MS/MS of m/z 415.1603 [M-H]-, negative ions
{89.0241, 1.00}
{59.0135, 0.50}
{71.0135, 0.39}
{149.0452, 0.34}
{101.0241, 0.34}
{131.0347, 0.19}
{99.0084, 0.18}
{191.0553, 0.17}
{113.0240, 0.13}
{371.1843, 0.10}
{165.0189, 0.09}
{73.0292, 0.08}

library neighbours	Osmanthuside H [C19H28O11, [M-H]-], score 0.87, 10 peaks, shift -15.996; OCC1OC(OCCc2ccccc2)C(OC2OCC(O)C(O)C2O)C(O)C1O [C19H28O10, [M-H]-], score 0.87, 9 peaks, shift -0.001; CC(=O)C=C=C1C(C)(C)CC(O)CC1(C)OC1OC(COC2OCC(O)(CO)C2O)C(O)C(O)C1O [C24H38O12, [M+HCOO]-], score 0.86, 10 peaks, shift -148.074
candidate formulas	C19H28O10 (-1.6 ppm), C22H29N2O2PS (-2.8 ppm), C15H30ClFN4O4S (+3.7 ppm); 77 CHNOPSFCl formulas within 5 ppm
formula	C19H28O10
fragments	149.0452 C5H9O5-, 101.0241 C4H5O3-, 89.0241 C3H5O3-, 71.0135 C3H3O2-, 59.0135 C2H3O2-
class	Organooxygen compounds / Carbohydrates and carbohydrate conjugates
smiles	OCC1(O)COC(OCC2OC(OCCc3ccccc3)C(O)C(O)C2O)C1O
name	Icariside D1
reported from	Atractylodes lancea, Atractylodes japonica, among others
instrument	Orbitrap ID-X
collision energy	NCE 30%
